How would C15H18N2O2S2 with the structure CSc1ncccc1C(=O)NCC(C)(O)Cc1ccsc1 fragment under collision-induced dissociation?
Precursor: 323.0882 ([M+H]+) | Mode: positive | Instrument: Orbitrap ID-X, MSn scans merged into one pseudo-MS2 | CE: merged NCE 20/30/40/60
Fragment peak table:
44.9793 Th / 11, 51.0229 Th / 30, 58.9948 Th / 11, 77.0384 Th / 9, 78.0337 Th / 56, 80.0493 Th / 26, 91.0540 Th / 9, 96.0442 Th / 72, 97.0105 Th / 51, 103.0540 Th / 10, 124.0214 Th / 51, 137.0417 Th / 100, 152.0163 Th / 92, 181.0429 Th / 13, 305.0783 Th / 23, 323.0892 Th / 9
